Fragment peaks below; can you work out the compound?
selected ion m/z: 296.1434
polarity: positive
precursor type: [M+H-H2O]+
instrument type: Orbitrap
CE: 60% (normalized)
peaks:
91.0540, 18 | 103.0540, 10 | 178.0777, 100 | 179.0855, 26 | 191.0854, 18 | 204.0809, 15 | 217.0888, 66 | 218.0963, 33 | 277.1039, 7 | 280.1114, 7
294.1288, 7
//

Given [M+H-H2O]+, one obtains M = 296.1434 + 17.0033 = 313.1467 Da.
Filtering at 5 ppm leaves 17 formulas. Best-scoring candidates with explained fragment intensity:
C22H19NO +0.1 ppm, 98%
C12H17F2N7O +1.4 ppm, 98%
C9H18F3N7O2 -2.3 ppm, 62%
C19H20FNO2 -3.6 ppm, 96%
Coverage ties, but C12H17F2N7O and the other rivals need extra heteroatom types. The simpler C22H19NO is right (+0.1 ppm; RDBE 14).
Explained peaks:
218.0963 C16H12N+, loss of benzene (C6H6)
217.0888 C16H11N+, loss of C6H7
179.0855 C14H11+, loss of C8H7N
178.0777 C14H10+, loss of C8H8N
103.0540 C8H7+, loss of C14H11N
91.0540 C7H7+, loss of C15H11N
Substructures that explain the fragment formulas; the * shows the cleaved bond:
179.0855 *CC(*)(c1ccccc1)c1ccccc1
178.0777 *CC(*)(c1ccccc1)c1ccccc1
We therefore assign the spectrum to C(c1c[nH]c2ccccc12)C(O)(c1ccccc1)c1ccccc1, a compound of formula C22H19NO.
